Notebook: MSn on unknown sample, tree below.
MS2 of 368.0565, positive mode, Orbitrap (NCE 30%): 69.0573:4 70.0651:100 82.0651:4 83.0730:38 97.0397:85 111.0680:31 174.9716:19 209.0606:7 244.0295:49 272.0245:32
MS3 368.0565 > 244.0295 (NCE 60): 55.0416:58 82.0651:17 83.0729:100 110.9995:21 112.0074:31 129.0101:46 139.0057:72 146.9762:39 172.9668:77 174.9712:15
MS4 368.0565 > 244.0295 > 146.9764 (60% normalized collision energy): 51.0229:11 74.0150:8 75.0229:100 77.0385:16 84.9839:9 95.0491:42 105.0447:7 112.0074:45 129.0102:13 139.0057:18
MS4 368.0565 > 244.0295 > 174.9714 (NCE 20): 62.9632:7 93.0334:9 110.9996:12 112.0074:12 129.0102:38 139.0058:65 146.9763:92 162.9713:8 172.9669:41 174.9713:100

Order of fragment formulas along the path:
C16H16Cl2N3O3+ -(C5H4N2O2)-> C11H12Cl2NO+ -(C5H7NO)-> C6H5Cl2+
C16H16Cl2N3O3+ -(C5H4N2O2)-> C11H12Cl2NO+ -(C4H7N)-> C7H5Cl2O+
{"adduct": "[M+H]+", "formula": "C16H15Cl2N3O3", "smiles": "O=C(COc1ccc(Cl)cc1Cl)N1CCC(Oc2ccncn2)C1"}
